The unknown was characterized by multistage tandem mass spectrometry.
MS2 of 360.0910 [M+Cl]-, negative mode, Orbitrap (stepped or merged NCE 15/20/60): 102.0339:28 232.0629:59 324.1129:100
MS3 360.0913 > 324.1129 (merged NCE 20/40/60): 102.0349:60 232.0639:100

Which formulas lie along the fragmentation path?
C21H15ClN3O- -(ClH)-> C21H14N3O-
{"formula": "C21H15N3O", "smiles": "N#Cc1ccc(C=Nc2ccccc2C(=O)Nc2ccccc2)cc1"}
